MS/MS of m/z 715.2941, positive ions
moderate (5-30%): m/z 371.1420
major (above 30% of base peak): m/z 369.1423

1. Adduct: [2M+Na]+
2. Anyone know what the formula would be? C16H24F2N2O2S
3. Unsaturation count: 5
4. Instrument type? Bruker timsTOF Pro 2
5. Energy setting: 20 eV
6. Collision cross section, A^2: 258.5
